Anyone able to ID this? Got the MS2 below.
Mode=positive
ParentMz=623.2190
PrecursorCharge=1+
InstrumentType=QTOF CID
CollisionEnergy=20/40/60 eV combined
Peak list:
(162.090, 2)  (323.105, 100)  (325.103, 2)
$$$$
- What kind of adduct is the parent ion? [2M+Na]+
- Write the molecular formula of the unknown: C13H20N2O4S
- What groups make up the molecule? carboxylic acid; amide; lactam; thioether; piperidine
- Annotation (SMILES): O=C(O)CCC1CCCCN1C(=O)CN1CSCC1=O
